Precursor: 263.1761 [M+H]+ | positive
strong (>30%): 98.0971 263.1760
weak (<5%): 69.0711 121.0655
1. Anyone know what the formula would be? C15H22N2O2
2. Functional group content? amide, tertiary amine, pyrrolidine, furan
3. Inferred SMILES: CC1CCN(CC(=O)N2CCCc3occc3C2)C1
4. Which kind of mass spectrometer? Bruker timsTOF Pro 2
5. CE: stepped 20/40/60 eV
6. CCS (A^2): 163.1
